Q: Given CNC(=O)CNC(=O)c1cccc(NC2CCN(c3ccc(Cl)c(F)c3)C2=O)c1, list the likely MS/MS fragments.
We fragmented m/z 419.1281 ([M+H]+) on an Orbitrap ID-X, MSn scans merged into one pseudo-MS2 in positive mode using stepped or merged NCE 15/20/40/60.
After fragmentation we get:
349.075 100
388.085 81 C19H16ClFN3O3+
257.028 71 C14H7ClFN2+
132.081 52 C9H10N+
104.049 43 C7H6N+
212.027 34 C10H8ClFNO+
213.035 32
117.057 29
251.098 27 C16H12FN2+
105.070 17
360.091 16 C18H16ClFN3O2+
130.065 16 C9H8N+
